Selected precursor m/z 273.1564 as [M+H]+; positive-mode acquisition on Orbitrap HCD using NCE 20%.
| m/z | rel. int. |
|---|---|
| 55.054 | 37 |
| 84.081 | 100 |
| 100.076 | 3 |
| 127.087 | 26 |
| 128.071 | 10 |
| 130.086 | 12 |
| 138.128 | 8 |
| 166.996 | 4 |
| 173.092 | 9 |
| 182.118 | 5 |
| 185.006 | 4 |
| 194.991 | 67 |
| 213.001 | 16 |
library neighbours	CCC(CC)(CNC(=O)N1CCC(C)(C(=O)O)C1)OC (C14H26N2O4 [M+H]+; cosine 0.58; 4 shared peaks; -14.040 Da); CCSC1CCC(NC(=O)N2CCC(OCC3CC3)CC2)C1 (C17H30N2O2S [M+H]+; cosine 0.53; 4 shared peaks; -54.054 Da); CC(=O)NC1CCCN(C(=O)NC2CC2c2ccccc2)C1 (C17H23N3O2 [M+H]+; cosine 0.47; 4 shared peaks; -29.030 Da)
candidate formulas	C8H21FN4O5 (-1.7 ppm), C11H20N4O4 (+2.5 ppm), C12H16N8 (-2.5 ppm), C9H22F2N4OS (+3.3 ppm), C14H19F3N2 (-3.3 ppm)
formula	C11H20N4O4
groups	carboxylic acid; primary amine; carbamate
smiles	C(N)(CCCCNC(=O)OCCC1(C)N=N1)C(=O)O
